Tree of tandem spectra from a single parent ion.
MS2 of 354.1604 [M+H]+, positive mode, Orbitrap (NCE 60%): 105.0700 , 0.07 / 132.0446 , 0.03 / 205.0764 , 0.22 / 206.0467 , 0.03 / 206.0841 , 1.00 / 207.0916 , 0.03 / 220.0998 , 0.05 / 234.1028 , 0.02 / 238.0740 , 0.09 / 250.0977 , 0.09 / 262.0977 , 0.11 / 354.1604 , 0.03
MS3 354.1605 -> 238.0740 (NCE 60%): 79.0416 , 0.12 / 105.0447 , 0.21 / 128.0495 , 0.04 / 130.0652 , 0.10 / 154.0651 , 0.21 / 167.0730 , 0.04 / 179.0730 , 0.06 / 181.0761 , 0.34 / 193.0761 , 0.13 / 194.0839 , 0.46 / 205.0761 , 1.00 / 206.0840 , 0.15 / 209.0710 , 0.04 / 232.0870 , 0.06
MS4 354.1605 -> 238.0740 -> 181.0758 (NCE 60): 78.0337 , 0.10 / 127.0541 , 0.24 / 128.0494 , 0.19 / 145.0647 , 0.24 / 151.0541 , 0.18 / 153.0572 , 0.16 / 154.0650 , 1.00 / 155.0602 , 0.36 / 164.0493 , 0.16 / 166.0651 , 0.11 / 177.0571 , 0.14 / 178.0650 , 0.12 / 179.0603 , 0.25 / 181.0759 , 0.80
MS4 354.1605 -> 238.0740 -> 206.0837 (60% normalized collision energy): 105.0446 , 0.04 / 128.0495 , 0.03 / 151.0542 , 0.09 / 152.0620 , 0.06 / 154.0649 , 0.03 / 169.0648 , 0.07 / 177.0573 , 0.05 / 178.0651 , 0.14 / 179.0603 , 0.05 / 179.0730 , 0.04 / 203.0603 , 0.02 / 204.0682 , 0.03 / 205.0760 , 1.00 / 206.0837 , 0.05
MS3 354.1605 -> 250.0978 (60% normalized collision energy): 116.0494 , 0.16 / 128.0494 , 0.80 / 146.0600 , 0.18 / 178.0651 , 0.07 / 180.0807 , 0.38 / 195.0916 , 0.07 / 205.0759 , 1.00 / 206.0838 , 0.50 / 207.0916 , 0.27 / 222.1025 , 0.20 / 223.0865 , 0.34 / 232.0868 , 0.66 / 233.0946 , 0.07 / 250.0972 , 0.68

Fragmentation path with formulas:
C23H20N3O+ -(C8H8)-> C15H12N3O+
Identify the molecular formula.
C23H19N3O
Is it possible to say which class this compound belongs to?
Quinoline carboxamides
Putative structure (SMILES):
c1ccccc1CCNC(=O)c1cc(-c2cccnc2)nc2ccccc12
